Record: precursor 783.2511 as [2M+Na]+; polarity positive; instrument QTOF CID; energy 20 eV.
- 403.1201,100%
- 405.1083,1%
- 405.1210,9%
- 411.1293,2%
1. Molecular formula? C20H20N4O2S
